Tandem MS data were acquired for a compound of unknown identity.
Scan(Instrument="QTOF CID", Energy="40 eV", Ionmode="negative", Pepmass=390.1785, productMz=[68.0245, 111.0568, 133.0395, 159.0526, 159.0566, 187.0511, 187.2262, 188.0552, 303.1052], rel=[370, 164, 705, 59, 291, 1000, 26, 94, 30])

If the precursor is [M+HCOO]-, then M = 390.1785 - 44.9982 = 345.1803 Da.
Taking C17H23N5O3 from the 37 candidates at 10 ppm (+0.6 ppm error, RDBE 9).
Going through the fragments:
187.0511 C10H7N2O2-, loss of C8H17N3O3
159.0566 C9H7N2O-, loss of C9H17N3O4
133.0395 C7H5N2O-, loss of C11H19N3O4
111.0568 C5H7N2O-, loss of C13H17N3O4
68.0245 C2H2N3-, loss of C16H22N2O5
Proposed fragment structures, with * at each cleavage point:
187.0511 *c1ncccc1C(=O)N1CCC(*)(O)C1
68.0245 *n1ccnn1
The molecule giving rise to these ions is CC(C)COc1ncccc1C(=O)N1CCC(O)(Cn2ccnn2)C1 (C17H23N5O3).
